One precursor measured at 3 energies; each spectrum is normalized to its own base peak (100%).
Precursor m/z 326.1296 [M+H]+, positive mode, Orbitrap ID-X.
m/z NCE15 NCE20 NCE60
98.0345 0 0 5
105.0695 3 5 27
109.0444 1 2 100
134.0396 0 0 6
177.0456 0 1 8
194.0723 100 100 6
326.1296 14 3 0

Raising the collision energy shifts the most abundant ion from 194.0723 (C9H9FN3O+) to 109.0444 (C7H6F+).
Annotate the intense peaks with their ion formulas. 194.0723 C9H9FN3O+; 109.0444 C7H6F+; 105.0695 C8H9+
Which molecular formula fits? C18H16FN3O2
Structure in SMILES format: Cc1ccc(CC(=O)Nc2nnc(Cc3ccc(F)cc3)o2)cc1
